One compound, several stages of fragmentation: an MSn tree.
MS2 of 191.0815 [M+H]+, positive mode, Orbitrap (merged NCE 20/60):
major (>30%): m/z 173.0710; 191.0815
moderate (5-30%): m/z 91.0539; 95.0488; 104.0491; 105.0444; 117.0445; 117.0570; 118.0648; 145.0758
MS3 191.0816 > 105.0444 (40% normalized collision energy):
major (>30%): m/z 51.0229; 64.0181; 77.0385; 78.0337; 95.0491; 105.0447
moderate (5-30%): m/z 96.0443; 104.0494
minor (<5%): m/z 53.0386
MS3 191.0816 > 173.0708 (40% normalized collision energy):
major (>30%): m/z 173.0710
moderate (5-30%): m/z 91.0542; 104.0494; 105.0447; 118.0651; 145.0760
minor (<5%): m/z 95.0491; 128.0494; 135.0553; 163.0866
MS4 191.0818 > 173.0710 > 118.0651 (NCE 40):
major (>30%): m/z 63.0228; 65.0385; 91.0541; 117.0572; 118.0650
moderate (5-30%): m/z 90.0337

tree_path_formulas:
C10H11N2O2+ -(H2O)-> C10H9N2O+ -(C2HNO)-> C8H8N+
1. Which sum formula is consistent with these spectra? C10H10N2O2
2. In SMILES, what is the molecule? c1c(C)nc2c(C(=O)O)ccn2c1C
